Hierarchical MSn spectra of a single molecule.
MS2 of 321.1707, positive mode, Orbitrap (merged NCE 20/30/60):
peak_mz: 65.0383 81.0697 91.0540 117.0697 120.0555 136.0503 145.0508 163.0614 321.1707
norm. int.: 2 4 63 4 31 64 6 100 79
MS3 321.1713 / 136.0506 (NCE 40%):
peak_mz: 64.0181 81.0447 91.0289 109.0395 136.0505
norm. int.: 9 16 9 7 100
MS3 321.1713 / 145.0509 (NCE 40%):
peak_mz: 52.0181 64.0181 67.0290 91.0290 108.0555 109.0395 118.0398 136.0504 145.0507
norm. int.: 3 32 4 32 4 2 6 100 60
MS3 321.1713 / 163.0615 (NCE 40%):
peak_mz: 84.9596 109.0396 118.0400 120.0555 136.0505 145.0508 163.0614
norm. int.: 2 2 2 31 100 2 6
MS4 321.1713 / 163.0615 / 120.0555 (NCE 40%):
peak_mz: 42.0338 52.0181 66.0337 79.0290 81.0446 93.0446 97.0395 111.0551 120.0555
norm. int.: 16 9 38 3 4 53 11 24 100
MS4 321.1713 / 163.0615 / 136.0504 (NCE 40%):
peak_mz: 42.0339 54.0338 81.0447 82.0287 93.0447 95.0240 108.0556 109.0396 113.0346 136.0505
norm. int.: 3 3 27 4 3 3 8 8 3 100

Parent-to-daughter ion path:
C19H21N4O+, minus C12H16O gives C7H5N4+
C19H21N4O+, minus C12H14 gives C7H7N4O+, minus CHNO gives C6H6N3+
C19H21N4O+, minus C12H14 gives C7H7N4O+, minus CHN gives C6H6N3O+
1. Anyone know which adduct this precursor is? [M+H]+
2. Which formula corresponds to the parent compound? C19H20N4O
3. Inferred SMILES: O=C(NCC1(Cc2ccccc2)CCC1)c1nccn2ccnc12
